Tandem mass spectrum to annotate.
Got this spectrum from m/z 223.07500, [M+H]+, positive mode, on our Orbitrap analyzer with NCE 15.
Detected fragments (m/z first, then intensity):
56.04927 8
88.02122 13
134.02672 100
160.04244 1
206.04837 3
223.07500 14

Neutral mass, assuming [M+H]+: 223.07500 - 1.0073 = 222.0677 Da.
Note: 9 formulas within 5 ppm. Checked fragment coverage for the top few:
C5H8F2N6O2 +0.2 ppm, 90%
C7H14N2O4S +1.3 ppm, 100%
C6H12FN4O2P -2.1 ppm, 9%
C10H11ClN4 +2.2 ppm, 9%
C8H10N6S -4.7 ppm, 17%
Anyone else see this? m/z 88.02122 fits C3H6NS+ from C7H14N2O4S but nothing from C5H8F2N6O2.
The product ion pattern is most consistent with C7H14N2O4S (mass error +1.3 ppm, RDBE 2).
Product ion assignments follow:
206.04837 C7H12NO4S+, loss of ammonia (H3N)
134.02672 C4H8NO2S+, loss of C3H7NO2
88.02122 C3H6NS+, loss of C4H9NO4
56.04927 C3H6N+, loss of C4H9NO4S
Substructure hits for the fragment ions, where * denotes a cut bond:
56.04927 *CCC(*)N
Chemical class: Organic acids and derivatives > Carboxylic acids and derivatives > Amino acids, peptides, and analogues
We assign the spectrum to L-cystathionine, formula C7H14N2O4S, SMILES NC(CCSCC(N)C(=O)O)C(=O)O.
